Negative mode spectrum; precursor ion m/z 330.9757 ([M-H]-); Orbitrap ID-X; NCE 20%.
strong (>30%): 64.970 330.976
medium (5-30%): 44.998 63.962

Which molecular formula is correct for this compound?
C11H13BrN2O3S
Calculated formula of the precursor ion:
C11H12BrN2O3S-
